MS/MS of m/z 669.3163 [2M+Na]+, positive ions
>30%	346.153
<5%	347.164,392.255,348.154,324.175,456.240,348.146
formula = C19H21N3O2
fragments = 346.153 C19H21N3NaO2+
instrument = Bruker timsTOF Pro 2
collision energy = 40 eV
ccs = 257.8
